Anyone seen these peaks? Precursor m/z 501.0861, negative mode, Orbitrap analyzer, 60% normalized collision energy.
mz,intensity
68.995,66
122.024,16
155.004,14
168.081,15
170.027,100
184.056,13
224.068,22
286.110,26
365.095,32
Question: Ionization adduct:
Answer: [M+Cl]-
Question: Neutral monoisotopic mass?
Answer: 466.1174
Question: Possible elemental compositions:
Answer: C11H22Cl2F2N10O4 (-0.8 ppm), C22H21F3N2O4S (-1.5 ppm), C17H33ClFO5PS2 (-2.7 ppm); 190 CHNOPSFCl formulas within 5 ppm
Question: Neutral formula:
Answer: C22H21F3N2O4S
Question: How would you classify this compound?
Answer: Benzene and substituted derivatives / Anilides
Question: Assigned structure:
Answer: Cc1c(C(=O)Nc2ccc(S(C)(=O)=O)cc2)cn(CCO)c1-c1ccccc1C(F)(F)F
Question: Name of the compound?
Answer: Esaxerenone
